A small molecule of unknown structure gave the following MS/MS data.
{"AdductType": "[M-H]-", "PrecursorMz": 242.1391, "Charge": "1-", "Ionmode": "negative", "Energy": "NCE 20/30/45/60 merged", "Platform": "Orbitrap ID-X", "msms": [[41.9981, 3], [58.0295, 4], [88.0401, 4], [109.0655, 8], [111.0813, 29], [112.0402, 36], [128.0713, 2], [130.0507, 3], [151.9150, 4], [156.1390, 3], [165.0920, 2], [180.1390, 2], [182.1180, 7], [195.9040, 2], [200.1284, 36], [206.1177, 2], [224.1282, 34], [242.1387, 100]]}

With [M-H]- as the ion type, we get M = 242.1391 + 1.0073 = 243.1464.
Candidate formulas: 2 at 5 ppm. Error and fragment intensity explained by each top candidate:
C13H22FNS +2.8 ppm, 0%
C12H21NO4 -2.8 ppm, 96%
m/z 200.1284 fits C12H21NO4 (as C10H18NO3-) and rules out C13H22FNS.
Formula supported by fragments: C12H21NO4, -2.8 ppm, RDBE 3.
The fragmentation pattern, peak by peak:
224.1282 C12H18NO3-, loss of water (H2O)
200.1284 C10H18NO3-, loss of ketene (C2H2O)
182.1180 C10H16NO2-, loss of C2H4O2
112.0402 C5H6NO2-, loss of C7H14O2
111.0813 C7H11O-, loss of C5H9NO3
109.0655 C7H9O-, loss of C5H11NO3
58.0295 C2H4NO-, loss of C10H16O3
Fragment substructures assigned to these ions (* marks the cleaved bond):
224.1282 *C(=O)C(C)CCCCC(=O)C(C)NC(C)=O
200.1284 *NC(C)C(=O)CCCCC(C)C(=O)O
112.0402 *C(=O)C(C)NC(C)=O
58.0295 *NC(C)=O
All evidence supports C12H21NO4 with the connectivity CC(=O)NC(C)C(=O)CCCCC(C)C(=O)O.
Other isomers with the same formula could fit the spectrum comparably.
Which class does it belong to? Fatty Acyls / Fatty acids and conjugates
